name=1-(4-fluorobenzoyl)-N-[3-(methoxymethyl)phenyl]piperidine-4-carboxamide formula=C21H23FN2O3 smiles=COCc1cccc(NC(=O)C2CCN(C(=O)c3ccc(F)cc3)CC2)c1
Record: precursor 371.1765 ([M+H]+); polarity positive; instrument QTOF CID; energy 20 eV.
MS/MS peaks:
371.1772 | 37; 339.1513 | 100; 321.1403 | 5; 234.0936 | 29; 228.0825 | 6; 206.0985 | 19
204.0823 | 7; 200.1076 | 26; 199.1234 | 11; 123.0247 | 28; 112.0762 | 25; 106.0657 | 10
82.0655 | 8
Ion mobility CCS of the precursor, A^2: 180.9
